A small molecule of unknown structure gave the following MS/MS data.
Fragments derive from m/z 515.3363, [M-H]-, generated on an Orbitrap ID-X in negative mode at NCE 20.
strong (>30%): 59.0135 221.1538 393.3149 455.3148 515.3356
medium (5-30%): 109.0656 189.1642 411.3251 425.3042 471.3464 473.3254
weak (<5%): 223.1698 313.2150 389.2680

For [M-H]- the neutral molecule weighs 515.3363 + 1.0073 = 516.3436.
Candidates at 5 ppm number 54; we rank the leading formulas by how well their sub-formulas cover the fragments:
C31H48O6 -2.9 ppm, 99%
C24H45FN6O5 +0.1 ppm, 94%
C25H49N4O5P -0.9 ppm, 94%
C26H49ClN4O4 -1.3 ppm, 93%
C29H50F2O3S -2.5 ppm, 82%
In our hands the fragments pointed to C31H48O6: -2.9 ppm, RDBE 8.
How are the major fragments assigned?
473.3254 C29H45O5-, loss of ketene (C2H2O)
455.3148 C29H43O4-, loss of acetic acid (C2H4O2)
393.3149 C28H41O-, loss of C3H6O5
221.1538 C14H21O2-, loss of C17H26O4
59.0135 C2H3O2-, loss of C29H44O4; acetate or sugar cross-ring ion
Fragment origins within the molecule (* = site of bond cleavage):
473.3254 *OC1CC2(C)C(CC(O)C3C4(C)CCC(O)C(C)C4CCC32C)C1=C(CCC=C(C)C)C(=O)O
455.3148 *C1CC2(C)C(CC(O)C3C4(C)CCC(O)C(C)C4CCC32C)C1=C(CCC=C(C)C)C(=O)O
221.1538 *C(O)C1C(*)(C)CCC2C(C)C(O)CCC21C
59.0135 *OC(C)=O
From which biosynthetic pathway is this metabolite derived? Terpenoids > Triterpenoids > Fusidane triterpenoids
Identification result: fusidic acid (C31H48O6) with SMILES CC(=O)OC1CC2(C)C(CC(O)C3C4(C)CCC(O)C(C)C4CCC32C)C1=C(CCC=C(C)C)C(=O)O.
